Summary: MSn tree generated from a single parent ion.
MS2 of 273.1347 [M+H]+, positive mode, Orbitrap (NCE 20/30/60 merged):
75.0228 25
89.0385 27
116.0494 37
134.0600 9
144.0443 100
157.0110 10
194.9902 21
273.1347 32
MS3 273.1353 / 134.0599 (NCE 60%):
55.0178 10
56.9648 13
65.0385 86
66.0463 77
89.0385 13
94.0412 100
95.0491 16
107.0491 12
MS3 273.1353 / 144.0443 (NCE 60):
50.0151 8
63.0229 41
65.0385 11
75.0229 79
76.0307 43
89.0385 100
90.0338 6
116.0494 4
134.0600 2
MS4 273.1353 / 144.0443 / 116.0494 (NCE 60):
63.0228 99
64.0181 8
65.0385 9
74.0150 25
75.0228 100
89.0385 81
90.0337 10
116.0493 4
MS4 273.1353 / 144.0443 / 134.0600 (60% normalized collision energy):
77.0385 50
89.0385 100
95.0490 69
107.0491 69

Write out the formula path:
C14H17N4O2+, minus C6H9N3O gives C8H8NO+
C14H17N4O2+, minus C5H11N3O gives C9H6NO+, minus CO gives C8H6N+
Elemental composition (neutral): C14H16N4O2
Output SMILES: C1CN(C(=O)c2cccc(-n3ccnn3)c2)CC1OC
